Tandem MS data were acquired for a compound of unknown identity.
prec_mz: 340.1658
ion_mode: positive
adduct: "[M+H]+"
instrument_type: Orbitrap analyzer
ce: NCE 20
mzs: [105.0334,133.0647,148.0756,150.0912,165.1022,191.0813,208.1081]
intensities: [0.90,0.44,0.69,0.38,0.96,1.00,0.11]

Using [M+H]+, the arithmetic 340.1658 - 1.0073 gives 339.1585 Da for M.
Candidate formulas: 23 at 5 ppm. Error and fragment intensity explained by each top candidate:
C19H21N3O3 +0.7 ppm, 100%
C16H22FN3O4 -2.7 ppm, 100%
C13H22N7O2P +3.7 ppm, 100%
Tied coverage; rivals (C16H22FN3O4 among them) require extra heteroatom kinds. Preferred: C19H21N3O3, +0.7 ppm, RDBE 11.
Identify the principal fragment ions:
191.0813 C10H11N2O2+, loss of C9H11NO
165.1022 C9H13N2O+, loss of C10H9NO2
148.0756 C9H10NO+, loss of C10H12N2O2
133.0647 C9H9O+, loss of C10H13N3O2
105.0334 C7H5O+, loss of C12H17N3O2; benzoyl
Substructure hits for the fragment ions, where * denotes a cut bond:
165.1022 *NCCNC(=O)c1ccccc1
133.0647 *C1c2ccccc2CC1O
105.0334 *C(=O)c1ccccc1
Candidate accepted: O=C(NCCNC(=O)c1ccccc1)NC1c2ccccc2CC1O, C19H21N3O3.
